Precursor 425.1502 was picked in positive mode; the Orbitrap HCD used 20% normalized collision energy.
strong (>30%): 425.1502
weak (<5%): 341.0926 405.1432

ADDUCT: [M+H]+
NEUTRAL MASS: 424.1432
FORMULA: C21H23F3N2O2S
RDBE: 10
SMILES: O=c1nc(SCc2ccc(C(F)(F)F)cc2)c2c(n1CC1CCCO1)CCCC2
